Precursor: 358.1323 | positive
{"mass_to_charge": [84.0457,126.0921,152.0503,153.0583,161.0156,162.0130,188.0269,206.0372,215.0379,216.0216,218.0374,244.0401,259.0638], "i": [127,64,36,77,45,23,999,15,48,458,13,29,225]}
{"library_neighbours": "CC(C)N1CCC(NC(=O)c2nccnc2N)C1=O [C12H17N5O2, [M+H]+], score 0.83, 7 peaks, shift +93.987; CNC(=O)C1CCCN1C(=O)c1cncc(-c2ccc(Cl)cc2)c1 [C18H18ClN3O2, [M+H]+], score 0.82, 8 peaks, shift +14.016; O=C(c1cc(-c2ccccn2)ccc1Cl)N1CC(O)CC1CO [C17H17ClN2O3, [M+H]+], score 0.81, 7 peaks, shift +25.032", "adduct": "[M+H]+", "formula": "C19H20ClN3O2", "smiles": "CC(C)N1CCC(NC(=O)c2cncc(-c3ccc(Cl)cc3)c2)C1=O", "instrument": "Bruker timsTOF Pro 2", "collision_energy": "40 eV", "ccs": "198.2"}
